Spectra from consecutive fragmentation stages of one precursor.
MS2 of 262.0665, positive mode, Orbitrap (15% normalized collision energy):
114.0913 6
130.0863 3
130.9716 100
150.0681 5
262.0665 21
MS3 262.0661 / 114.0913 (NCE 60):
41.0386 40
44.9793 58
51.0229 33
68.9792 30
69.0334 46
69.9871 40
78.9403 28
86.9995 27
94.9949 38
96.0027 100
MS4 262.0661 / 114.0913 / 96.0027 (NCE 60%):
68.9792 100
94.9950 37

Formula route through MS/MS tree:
C11H17ClNO2S+, minus C5H5ClOS gives C6H12NO+
Q: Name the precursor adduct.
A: [M+H]+
Q: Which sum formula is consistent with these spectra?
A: C11H16ClNO2S
Q: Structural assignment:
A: CCN(CCCC(=O)O)Cc1ccc(Cl)s1
